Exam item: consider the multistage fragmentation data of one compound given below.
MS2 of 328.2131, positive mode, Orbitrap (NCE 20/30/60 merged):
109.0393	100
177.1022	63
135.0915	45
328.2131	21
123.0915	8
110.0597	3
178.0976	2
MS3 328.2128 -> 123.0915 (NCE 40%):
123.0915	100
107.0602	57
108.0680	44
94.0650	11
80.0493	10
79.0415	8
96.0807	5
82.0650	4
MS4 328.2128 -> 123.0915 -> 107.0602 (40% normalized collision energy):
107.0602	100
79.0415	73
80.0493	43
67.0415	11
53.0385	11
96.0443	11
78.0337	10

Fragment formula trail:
C18H26N5O+ -(C11H15N3O)-> C7H11N2+ -(CH4)-> C6H7N2+
ADDUCT	[M+H]+
FORMULA	C18H25N5O
SMILES	Cc1c(C(=O)NCc2ncccc2N(C)C)cnn1C1CCCC1
